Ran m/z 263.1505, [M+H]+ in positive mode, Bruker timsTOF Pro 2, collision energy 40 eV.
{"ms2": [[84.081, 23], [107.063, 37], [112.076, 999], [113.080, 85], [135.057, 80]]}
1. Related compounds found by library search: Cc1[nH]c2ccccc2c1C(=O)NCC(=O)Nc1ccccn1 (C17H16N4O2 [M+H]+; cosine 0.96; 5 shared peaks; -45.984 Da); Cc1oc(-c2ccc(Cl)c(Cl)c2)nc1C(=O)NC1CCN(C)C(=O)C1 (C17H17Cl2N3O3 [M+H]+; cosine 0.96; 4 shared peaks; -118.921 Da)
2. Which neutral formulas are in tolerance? C13H18N4O2 (+0.9 ppm), C10H19FN4O3 (-3.4 ppm), C12H23ClN2O2 (-6.0 ppm); 8 CHNOPSFCl formulas within 10 ppm
3. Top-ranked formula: C13H18N4O2
4. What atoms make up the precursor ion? C13H19N4O2+
5. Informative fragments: 84.081 = tetrahydropyridinium (piperidine type)
6. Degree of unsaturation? 7
7. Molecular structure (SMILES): CCc1ncncc1C(=O)NC1CCN(C)C(=O)C1
